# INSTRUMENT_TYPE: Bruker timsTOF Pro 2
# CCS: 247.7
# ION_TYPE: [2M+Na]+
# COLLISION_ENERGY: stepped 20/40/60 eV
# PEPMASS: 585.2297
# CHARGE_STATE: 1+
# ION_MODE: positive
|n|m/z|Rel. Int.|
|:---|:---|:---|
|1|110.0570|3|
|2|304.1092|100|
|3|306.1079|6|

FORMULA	C13H19N3O2S
FRAGMENTS	304.1092 C13H19N3NaO2S+; 110.0570 C4H9NNaO+
SMILES	CC1CCc2nc(NC(=O)N3CCC(O)C3)sc2C1
